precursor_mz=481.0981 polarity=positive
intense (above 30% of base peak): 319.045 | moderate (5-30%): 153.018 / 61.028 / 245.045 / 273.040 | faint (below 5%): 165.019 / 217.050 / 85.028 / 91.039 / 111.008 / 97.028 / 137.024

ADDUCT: [M+H]+
CANDIDATE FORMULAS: C20H19Cl2F5N4 (+0.3 ppm), C14H20N6O11S (-0.5 ppm), C21H20O13 (+0.9 ppm), C26H17ClN6S (-3.3 ppm); 241 CHNOPSFCl formulas within 5 ppm
FORMULA: C21H20O13
DIAGNOSTIC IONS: 153.018 = flavonoid A-ring RDA ion (1,3A+)
CLASS: Flavonoid glycosides
NP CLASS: Shikimates and Phenylpropanoids / Flavonoids
SMILES: O=c1c(OC2OC(CO)C(O)C(O)C2O)c(-c2cc(O)c(O)c(O)c2)oc2cc(O)cc(O)c12
NAME: myricetin-3-O-hexoside
REPORTED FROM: Betula pubescens, Betula pendula and others
INSTRUMENT: Orbitrap ID-X
COLLISION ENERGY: NCE 15/20/60 merged
